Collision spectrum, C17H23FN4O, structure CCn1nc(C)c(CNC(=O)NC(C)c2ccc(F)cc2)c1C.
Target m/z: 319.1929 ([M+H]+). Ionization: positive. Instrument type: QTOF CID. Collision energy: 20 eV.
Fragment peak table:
125.108;60 [C7H13N2+]|137.108;91|180.114;17 [C9H14N3O+]|319.193;100 [C17H24FN4O+]
Ion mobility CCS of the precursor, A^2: 175.2
